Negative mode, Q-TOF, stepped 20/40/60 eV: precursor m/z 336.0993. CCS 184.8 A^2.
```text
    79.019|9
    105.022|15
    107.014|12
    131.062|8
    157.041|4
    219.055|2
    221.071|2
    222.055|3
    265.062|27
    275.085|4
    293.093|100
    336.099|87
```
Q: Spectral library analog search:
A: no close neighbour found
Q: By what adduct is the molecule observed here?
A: [M-H]-
Q: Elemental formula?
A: C18H15N3O4
Q: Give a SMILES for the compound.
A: o1cnnc1-c1ccc(NC(=O)c2ccc3c(c2)OCCO3)c(C)c1
